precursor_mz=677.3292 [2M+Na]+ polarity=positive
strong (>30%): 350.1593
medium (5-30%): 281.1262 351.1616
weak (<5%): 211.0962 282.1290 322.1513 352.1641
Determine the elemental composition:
C17H21N5O2
What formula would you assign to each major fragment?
350.1593 C17H21N5NaO2+
List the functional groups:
amide, lactam, benzene ring
Q: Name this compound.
N-({1-[1-(4-methylphenyl)-2-oxopiperidin-3-yl]-1H-1,2,3-triazol-4-yl}methyl)acetamide
Predicted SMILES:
CC(=O)NCc1cn(C2CCCN(c3ccc(C)cc3)C2=O)nn1
MS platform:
Bruker timsTOF Pro 2
CE:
20/40/60 eV combined
CCS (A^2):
243.8
